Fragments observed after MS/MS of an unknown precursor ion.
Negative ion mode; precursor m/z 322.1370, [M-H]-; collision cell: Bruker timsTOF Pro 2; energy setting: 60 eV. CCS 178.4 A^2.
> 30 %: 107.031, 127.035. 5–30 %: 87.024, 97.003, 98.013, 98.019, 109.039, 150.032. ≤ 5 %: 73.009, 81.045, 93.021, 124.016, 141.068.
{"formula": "C16H19F2N3O2", "smiles": "Cc1noc(C(C)C)c1NC(=O)NCCc1cc(F)cc(F)c1", "name": "1-[2-(3,5-difluorophenyl)ethyl]-3-[3-methyl-5-(propan-2-yl)-1,2-oxazol-4-yl]urea"}
